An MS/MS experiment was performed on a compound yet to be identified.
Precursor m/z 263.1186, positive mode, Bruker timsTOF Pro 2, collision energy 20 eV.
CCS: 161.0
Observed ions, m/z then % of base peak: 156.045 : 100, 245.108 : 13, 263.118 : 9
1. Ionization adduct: [M+H]+
2. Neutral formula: C17H14N2O
3. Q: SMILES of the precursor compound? Cc1ccc(NC(=O)c2cccc3cccnc23)cc1
